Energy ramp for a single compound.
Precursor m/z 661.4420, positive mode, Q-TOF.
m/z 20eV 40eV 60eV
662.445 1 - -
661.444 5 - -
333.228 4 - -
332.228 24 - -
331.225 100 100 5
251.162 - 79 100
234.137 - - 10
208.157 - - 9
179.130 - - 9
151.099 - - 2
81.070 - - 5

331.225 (C17H27N6O+) dominates at low energy and 251.162 (C11H19N6O+) at high energy.
{"adduct": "[2M+H]+", "fragments": "331.225 C17H27N6O+, 251.162 C11H19N6O+", "formula": "C17H26N6O", "name": "N-(cyclohex-2-en-1-yl)-3-{3-ethyl-5H,6H,7H,8H-[1,2,4]triazolo[4,3-a]pyrazin-7-yl}azetidine-1-carboxamide", "smiles": "CCc1nnc2n1CCN(C1CN(C(=O)NC3C=CCCC3)C1)C2"}
